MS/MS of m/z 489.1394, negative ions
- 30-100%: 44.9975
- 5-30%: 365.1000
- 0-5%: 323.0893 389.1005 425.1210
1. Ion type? [M+HCOO]-
2. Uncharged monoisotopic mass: 444.1407
3. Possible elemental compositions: C24H25FO5S (+1.2 ppm), C15H29Cl2F3N2O5 (+1.4 ppm), C26H27Cl2FO (-2.5 ppm); 133 CHNOPSFCl formulas within 5 ppm
4. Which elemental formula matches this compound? C24H25FO5S
5. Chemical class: Organic oxygen compounds > Organooxygen compounds > Carbohydrates and carbohydrate conjugates
6. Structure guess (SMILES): Cc1ccc(C2OC(CO)C(O)C(O)C2O)cc1Cc1ccc(-c2ccc(F)cc2)s1
7. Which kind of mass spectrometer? Orbitrap ID-X
8. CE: 20% (normalized)
